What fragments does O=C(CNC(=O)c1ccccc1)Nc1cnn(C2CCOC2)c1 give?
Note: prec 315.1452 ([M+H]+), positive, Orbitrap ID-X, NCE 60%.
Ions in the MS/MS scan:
105.0333:999[C7H5O+] 95.0489:110 71.0489:92[C4H7O+] 84.0554:79[C3H6N3+] 154.0973:79[C7H12N3O+] 43.0542:23[C3H7+]
